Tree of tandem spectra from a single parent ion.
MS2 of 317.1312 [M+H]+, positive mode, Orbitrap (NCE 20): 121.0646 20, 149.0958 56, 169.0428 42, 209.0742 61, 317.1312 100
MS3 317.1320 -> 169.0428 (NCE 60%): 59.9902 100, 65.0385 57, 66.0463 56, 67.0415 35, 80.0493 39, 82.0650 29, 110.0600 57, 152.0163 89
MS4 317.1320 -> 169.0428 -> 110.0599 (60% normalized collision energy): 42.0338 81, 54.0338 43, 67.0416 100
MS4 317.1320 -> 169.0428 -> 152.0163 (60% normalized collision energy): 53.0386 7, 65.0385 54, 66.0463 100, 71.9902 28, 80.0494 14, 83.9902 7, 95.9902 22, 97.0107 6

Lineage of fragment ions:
C17H21N2O2S+ -(C10H12O)-> C7H9N2OS+ -(CHNS)-> C6H8NO+
C17H21N2O2S+ -(C10H12O)-> C7H9N2OS+ -(H3N)-> C7H6NOS+
Q: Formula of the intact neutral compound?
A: C17H20N2O2S
Q: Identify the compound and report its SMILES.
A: Cc1ccc(OCCCSc2nc(=O)c3c([nH]2)CCC3)cc1
